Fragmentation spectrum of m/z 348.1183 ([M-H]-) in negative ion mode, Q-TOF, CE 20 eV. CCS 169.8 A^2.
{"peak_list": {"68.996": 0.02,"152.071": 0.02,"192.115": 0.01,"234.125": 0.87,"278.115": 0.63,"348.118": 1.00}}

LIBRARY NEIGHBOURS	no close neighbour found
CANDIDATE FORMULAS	C14H18F3N3O4 (+1.8 ppm), C12H15F4N7O (-5.3 ppm), C22H20ClNO (+6.4 ppm); 75 CHNOPSFCl formulas within 10 ppm
FORMULA	C14H18F3N3O4
FRAGMENTS	278.115 C13H16N3O4-
SMILES	OC(C)(C1CCN(C(=O)c2c(C(=O)O)cnn2C)CC1)C(F)(F)F
